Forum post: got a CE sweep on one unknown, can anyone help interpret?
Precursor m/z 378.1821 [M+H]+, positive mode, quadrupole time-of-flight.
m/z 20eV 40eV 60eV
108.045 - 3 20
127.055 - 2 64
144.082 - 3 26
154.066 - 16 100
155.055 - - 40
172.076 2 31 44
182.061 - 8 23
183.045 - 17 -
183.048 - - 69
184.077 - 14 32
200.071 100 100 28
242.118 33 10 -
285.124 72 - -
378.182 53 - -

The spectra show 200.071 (C12H10NO2+) as the strongest signal at low energy, with 154.066 (C11H8N+) taking its place at high energy.
Fragments: 285.124 C16H17N2O3+, 242.118 C15H16NO2+, 200.071 C12H10NO2+, 184.077 C12H10NO+, 183.045 C12H7O2+, 182.061 C12H8NO+, 172.076 C11H10NO+, 154.066 C11H8N+
Formula: C22H23N3O3
Smiles: CCCOc1ccccc1Oc1ncccc1CNC(=O)Nc1ccccc1
